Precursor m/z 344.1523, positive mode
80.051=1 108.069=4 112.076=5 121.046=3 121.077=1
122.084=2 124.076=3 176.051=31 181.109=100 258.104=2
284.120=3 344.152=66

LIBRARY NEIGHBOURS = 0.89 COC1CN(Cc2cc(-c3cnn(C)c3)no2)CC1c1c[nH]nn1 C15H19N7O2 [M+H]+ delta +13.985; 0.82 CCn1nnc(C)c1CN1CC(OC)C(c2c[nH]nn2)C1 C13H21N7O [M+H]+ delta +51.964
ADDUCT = [M+H]+
NEUTRAL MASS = 343.1445
FORMULA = C17H18FN5O2
SMILES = C(c1ncc(-c2cccc(F)c2)o1)N1CC(OC)C(c2c[nH]nn2)C1
NAME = 4-[(3S,4S)-1-{[5-(3-fluorophenyl)-1,3-oxazol-2-yl]methyl}-4-methoxypyrrolidin-3-yl]-1H-1,2,3-triazole
INSTRUMENT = Bruker timsTOF Pro 2
COLLISION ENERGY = 20 eV
CCS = 184.9
